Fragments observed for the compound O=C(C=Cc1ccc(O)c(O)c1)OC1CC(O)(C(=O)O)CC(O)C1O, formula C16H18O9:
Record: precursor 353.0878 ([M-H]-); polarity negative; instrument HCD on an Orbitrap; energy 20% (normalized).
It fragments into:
m_z: [191.056,179.035,353.087,135.045,173.045,161.024]
intensity: [1.00,0.75,0.41,0.10,0.03,0.02]
ann: ["C7H11O6-","C9H7O4-","C16H17O9-","C8H7O2-","C7H9O5-","C9H5O3-"]
